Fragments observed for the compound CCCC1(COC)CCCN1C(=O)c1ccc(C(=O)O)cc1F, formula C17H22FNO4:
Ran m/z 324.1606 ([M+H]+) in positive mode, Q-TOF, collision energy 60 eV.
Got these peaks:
167.0144|100
83.0290|61
139.0195|26
67.0541|7
111.0242|6
121.0088|3
81.0700|3
79.0541|2
Collision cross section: 174.3
